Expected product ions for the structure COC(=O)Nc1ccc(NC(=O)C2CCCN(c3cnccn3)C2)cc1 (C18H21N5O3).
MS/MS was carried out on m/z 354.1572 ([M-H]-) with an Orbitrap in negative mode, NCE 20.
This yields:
(354.156,1000)  (165.066,104)  (322.130,63)  (176.082,49)  (177.066,35)  (120.056,31)
